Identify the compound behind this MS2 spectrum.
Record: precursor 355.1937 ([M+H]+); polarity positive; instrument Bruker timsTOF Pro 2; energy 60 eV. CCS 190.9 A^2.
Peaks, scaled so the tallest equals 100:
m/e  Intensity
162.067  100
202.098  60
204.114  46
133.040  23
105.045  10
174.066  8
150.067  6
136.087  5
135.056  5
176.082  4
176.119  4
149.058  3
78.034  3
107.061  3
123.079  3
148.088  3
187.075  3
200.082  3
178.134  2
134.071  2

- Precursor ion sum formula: C20H24FN4O+
- Major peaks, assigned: 204.114 C11H14N3O+; 202.098 C11H12N3O+; 162.067 C8H8N3O+
- Single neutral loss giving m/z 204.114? C9H10FN
- What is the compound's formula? C20H23FN4O
- Molecular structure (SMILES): Cc1nc(N2CCCC2)ccc1NC(=O)NC1(c2ccccc2F)CC1
